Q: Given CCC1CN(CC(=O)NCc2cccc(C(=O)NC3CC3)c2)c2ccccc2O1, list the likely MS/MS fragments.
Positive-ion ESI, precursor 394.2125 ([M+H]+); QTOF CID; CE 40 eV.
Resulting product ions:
120.045;2 [C7H6NO+] 134.061;11 [C8H8NO+] 147.069;6 [C9H9NO+] 160.077;7 [C10H10NO+] 161.084;6 [C10H11NO+] 163.100;2 [C10H13NO+] 174.092;4 [C11H12NO+] 176.108;100 [C11H14NO+]
